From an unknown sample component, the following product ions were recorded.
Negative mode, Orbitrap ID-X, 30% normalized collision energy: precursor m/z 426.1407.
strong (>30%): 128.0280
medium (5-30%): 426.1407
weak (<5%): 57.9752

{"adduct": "[M-H]-", "formula": "C21H22FN5O2S", "smiles": "CCc1nc2sc(C(c3ccco3)N3CCN(c4ccccc4F)CC3)c(O)n2n1"}
